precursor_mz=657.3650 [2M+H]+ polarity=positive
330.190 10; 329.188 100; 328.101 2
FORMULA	C19H24N2O3
INSTRUMENT	Bruker timsTOF Pro 2
COLLISION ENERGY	20 eV
CCS	270.5
